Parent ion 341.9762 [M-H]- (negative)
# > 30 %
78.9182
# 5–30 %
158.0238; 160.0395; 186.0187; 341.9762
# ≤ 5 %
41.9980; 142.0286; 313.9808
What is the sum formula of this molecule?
C16H10BrNO3
Annotated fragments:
313.9808 C15H9BrNO2-; 186.0187 C10H4NO3-; 160.0395 C9H6NO2-; 158.0238 C9H4NO2-; 78.9182 Br-
Which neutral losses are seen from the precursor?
CO (carbon monoxide) to 313.9808
Do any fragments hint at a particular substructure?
78.9182 = bromide, 41.9980 = cyanate
Inferred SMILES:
O=C(Nc1ccc2oc(=O)ccc2c1)c1cccc(Br)c1
Which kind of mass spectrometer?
Orbitrap ID-X
Energy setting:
NCE 45
